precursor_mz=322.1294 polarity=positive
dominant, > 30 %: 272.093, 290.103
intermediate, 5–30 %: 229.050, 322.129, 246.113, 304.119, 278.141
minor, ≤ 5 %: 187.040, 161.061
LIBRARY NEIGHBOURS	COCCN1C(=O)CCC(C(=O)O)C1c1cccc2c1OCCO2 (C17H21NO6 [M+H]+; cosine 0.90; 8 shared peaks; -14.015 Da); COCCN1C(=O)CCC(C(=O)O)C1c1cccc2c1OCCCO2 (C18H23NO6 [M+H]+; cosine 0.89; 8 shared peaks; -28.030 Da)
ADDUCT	[M+H]+
FORMULA	C16H19NO6
PRECURSOR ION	C16H20NO6+
GROUPS	carboxylic acid, lactam, methoxy, benzene ring
SMILES	COCCN1C(=O)CCC(C(=O)O)C1c1cccc2c1OCO2
INSTRUMENT	Bruker timsTOF Pro 2
COLLISION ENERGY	20 eV
CCS	167.5
